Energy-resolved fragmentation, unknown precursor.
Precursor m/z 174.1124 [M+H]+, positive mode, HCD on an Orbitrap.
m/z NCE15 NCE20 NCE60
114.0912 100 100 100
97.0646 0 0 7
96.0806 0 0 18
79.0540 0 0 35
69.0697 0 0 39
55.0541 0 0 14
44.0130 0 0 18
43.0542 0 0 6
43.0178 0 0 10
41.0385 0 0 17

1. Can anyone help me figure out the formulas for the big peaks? 114.0912 C6H12NO+, 96.0806 C6H10N+, 79.0540 C6H7+, 69.0697 C5H9+, 55.0541 C4H7+, 44.0130 CH2NO+, 41.0385 C3H5+
2. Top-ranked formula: C8H15NO3
3. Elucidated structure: CC(=O)NCCCCCC(=O)O
4. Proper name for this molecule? 6-Acetamidohexanoic acid
